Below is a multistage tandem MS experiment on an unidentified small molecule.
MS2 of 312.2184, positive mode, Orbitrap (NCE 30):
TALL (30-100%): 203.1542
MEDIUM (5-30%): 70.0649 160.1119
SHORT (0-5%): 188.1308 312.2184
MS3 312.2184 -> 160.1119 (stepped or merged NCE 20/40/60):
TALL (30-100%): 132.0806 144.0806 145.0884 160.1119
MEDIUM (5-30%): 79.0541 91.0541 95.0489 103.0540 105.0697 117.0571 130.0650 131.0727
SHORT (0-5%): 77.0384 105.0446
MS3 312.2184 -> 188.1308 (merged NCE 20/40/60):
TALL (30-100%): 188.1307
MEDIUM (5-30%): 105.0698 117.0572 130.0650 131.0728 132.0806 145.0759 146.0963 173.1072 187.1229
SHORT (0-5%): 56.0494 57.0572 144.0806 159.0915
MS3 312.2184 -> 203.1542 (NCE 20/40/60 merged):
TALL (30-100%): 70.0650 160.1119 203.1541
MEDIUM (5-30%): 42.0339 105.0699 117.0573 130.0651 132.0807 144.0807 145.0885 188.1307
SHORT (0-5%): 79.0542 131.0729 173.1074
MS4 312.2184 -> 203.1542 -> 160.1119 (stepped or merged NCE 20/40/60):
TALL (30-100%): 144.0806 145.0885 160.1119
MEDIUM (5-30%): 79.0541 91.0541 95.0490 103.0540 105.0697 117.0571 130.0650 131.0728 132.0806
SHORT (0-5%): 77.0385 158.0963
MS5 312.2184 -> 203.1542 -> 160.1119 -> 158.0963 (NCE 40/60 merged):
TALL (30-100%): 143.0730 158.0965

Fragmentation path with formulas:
C18H26N5+ -(C7H12N4)-> C11H14N+
C18H26N5+ -(C6H10N3)-> C12H16N2+
C18H26N5+ -(C5H7N3)-> C13H19N2+ -(C2H5N)-> C11H14N+ -(H2)-> C11H12N+
Which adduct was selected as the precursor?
[M+H]+
What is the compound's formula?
C18H25N5
What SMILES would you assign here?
Cc1cccc(N2CCN(Cc3nnc4n3CCC4)CC2)c1C
